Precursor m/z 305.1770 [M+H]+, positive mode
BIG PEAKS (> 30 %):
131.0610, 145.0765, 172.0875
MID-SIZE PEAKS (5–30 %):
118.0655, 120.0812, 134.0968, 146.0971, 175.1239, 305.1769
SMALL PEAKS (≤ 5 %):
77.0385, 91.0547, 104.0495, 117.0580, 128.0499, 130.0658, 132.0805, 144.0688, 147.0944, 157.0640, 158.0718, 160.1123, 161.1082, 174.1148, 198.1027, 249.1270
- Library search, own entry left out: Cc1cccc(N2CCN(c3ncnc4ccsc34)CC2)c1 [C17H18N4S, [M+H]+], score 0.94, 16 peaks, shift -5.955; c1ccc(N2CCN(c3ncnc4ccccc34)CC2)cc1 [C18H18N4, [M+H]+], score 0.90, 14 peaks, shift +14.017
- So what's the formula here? C19H20N4
- Annotate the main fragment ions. 172.0875 C10H10N3+; 145.0765 C9H9N2+; 131.0610 C8H7N2+
- Give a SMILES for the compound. C1CN(c2ccccc2C)CCN1c1ncnc2ccccc12
- Instrument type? Bruker timsTOF Pro 2
- Which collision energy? 40 eV
- CCS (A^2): 176.6
